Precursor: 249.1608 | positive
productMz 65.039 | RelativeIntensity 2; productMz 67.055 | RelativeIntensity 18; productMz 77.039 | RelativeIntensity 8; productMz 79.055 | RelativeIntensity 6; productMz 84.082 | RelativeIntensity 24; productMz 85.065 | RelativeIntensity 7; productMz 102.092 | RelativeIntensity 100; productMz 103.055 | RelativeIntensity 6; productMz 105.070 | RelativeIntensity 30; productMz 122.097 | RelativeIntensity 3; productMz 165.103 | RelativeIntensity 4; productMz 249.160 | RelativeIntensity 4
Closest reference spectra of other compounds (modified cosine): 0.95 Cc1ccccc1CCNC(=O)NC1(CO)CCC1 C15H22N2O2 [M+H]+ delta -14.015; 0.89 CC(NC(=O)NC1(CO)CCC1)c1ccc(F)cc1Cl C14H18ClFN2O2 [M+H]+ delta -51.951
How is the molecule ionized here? [M+H]+
Possible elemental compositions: C11H21FN2O3 (-0.4 ppm), C7H20N8S (+1.5 ppm), C13H25ClO2 (-3.2 ppm), C14H20N2O2 (+4.2 ppm), C11H24N2O2S (-9.4 ppm); 7 CHNOPSFCl formulas within 10 ppm
Write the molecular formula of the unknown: C14H20N2O2
Give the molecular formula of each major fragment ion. 105.070 C8H9+; 102.092 C5H12NO+; 84.082 C5H10N+; 77.039 C6H5+; 67.055 C5H7+
Functional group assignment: alcohol; urea; benzene ring
Name: 3-[1-(hydroxymethyl)cyclobutyl]-1-(2-phenylethyl)urea
Molecular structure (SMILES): O=C(NCCc1ccccc1)NC1(CO)CCC1
Which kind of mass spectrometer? Bruker timsTOF Pro 2
Which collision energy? 20/40/60 eV combined
